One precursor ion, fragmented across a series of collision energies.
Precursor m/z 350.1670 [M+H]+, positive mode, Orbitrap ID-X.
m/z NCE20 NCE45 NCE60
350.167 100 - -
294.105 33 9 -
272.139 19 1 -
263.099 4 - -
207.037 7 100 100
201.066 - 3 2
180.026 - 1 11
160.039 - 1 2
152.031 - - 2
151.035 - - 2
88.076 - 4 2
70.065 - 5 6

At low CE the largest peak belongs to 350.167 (C18H22F2N3O2+); by high CE, 207.037 (C10H5F2N2O+) is largest.
1. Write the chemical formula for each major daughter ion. 294.105 C14H14F2N3O2+; 207.037 C10H5F2N2O+
2. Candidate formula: C18H21F2N3O2
3. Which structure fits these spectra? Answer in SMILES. CC1(O)CN(C(=O)c2cn(C(C)(C)C)nc2-c2ccc(F)cc2F)C1
